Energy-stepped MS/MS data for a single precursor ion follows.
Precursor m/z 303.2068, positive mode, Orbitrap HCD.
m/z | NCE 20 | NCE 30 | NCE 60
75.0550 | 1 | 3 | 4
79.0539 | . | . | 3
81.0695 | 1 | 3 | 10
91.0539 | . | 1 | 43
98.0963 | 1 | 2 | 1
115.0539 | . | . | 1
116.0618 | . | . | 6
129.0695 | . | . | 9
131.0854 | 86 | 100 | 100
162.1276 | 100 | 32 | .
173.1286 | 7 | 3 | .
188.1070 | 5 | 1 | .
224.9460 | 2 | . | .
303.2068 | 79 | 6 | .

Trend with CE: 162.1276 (C11H16N+) dominant early, 131.0854 (C10H11+) dominant late.
- How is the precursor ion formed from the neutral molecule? [M+H]+
- Chemical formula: C18H26N2O2
- SMILES: c1ccc2c(c1)CC(N(C)C(=O)NC1CCC(O)CC1)CC2
- Name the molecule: 3-methyl-1-[(1r,4r)-4-hydroxycyclohexyl]-3-(1,2,3,4-tetrahydronaphthalen-2-yl)urea
